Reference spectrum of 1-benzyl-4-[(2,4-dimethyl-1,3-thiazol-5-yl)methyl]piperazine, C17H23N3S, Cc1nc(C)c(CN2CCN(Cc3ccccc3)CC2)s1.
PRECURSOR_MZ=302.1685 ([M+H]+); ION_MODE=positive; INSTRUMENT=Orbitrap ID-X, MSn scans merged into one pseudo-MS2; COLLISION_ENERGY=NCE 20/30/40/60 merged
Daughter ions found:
41.0386, 0.053
44.9793, 0.330
58.9949, 0.084
62.0183, 0.046
65.0384, 0.040
85.0106, 0.275
91.0541, 0.211
126.0370, 1.000
175.1229, 0.074
177.1385, 0.227
302.1678, 0.098
